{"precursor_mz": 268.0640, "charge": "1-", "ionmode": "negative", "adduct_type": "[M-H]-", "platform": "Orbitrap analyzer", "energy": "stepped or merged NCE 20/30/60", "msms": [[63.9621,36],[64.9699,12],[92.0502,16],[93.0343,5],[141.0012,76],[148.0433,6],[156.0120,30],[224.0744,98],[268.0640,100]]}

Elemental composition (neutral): C12H15NO4S
Substructures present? carboxylic acid, sulfonamide, benzene ring, piperidine
Putative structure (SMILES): C1(C(=O)O)CCN(S(=O)(=O)c2ccccc2)CC1
